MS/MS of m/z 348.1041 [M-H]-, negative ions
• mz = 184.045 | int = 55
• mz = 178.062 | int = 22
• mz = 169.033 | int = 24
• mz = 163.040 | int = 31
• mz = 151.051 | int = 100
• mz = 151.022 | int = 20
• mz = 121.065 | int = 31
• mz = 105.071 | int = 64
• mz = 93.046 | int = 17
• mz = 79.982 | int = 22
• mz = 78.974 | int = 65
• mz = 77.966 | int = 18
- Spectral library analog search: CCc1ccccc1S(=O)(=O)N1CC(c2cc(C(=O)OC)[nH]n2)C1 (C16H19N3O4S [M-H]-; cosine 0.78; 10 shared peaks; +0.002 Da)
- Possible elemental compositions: C19H18F3NS (+0.5 ppm), C8H24ClN7O2S2 (-2.2 ppm), C16H19N3O4S (+5.0 ppm); 85 CHNOPSFCl formulas within 10 ppm
- Candidate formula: C16H19N3O4S
- Write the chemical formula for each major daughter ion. 184.045 C8H10NO2S-, 169.033 C8H9O2S-, 151.051 C7H7N2O2-, 105.071 C8H9-, 78.974 HNO2S-
- What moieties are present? ester; methoxy; sulfonamide; benzene ring; pyrazole
- Output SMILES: COC(=O)c1cc(C2CN(S(=O)(=O)c3ccc(C)cc3C)C2)n[nH]1
- Which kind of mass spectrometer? Bruker timsTOF Pro 2
- Energy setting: 60 eV
- Collision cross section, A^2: 180.2
